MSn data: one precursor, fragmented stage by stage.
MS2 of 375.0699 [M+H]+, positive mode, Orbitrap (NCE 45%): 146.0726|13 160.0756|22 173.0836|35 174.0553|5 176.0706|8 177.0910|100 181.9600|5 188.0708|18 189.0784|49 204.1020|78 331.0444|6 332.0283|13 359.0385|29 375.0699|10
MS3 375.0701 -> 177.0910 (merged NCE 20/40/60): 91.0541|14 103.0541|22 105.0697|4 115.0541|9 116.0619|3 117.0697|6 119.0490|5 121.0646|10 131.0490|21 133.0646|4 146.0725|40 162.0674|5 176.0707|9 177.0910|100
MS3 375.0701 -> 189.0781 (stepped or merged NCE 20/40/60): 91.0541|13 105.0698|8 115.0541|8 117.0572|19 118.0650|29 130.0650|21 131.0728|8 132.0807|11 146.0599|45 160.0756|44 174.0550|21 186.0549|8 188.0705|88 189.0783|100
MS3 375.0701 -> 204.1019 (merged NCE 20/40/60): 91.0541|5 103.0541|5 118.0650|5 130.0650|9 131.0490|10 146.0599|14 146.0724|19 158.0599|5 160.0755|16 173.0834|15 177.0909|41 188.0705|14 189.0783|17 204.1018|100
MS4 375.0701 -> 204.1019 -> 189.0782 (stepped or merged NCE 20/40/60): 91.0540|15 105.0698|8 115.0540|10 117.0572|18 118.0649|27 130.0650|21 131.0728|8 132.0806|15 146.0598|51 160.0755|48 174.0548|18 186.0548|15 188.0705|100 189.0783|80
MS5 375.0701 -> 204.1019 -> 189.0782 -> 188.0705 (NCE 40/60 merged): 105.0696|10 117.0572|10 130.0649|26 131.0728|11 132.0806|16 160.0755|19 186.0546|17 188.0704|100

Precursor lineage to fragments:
C18H20BrN2O2+ -(C7H7BrN2)-> C11H13O2+
C18H20BrN2O2+ -(C7H9BrN)-> C11H11NO2+
C18H20BrN2O2+ -(C6H6BrN)-> C12H14NO2+ -(CH3)-> C11H11NO2+ -(H)-> C11H10NO2+
{"formula": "C18H19BrN2O2", "smiles": "COc1cc2c(cc1OC)C(c1ccc(Br)cc1)=NNC(C)C2"}
